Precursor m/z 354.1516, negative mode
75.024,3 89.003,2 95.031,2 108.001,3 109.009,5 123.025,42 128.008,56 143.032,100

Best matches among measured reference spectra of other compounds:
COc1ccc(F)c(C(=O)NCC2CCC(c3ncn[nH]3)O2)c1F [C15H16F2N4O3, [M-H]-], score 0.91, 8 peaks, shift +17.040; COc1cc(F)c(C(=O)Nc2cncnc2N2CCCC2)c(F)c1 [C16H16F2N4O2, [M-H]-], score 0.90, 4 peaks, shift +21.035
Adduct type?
[M-H]-
What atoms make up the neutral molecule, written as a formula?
C18H23F2NO4
What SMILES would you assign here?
CCOC1CC(NC(=O)c2c(F)ccc(OC)c2F)C12CCOCC2
Which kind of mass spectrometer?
Bruker timsTOF Pro 2
Energy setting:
40 eV
Collision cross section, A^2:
186.8
